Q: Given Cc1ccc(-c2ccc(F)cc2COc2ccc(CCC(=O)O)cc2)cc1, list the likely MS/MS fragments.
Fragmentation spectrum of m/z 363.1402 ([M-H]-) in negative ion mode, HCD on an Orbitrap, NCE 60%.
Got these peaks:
#	M/Z	Relative intensity
1	59.0134	4
2	119.0498	100
3	121.0657	6
4	197.0764	5
